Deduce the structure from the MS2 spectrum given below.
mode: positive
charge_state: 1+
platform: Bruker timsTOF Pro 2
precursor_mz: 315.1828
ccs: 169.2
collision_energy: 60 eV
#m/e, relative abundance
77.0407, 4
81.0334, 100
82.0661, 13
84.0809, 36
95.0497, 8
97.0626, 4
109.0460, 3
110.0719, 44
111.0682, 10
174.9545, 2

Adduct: [M+H]+
Fragments: 110.0719 C5H8N3+, 84.0809 C5H10N+, 81.0334 C5H5O+
Diagnostic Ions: 84.0809 = tetrahydropyridinium (piperidine type)
Formula: C17H22N4O2
Smiles: CN(c1cccnn1)C1CCN(C(=O)CCc2ccco2)CC1
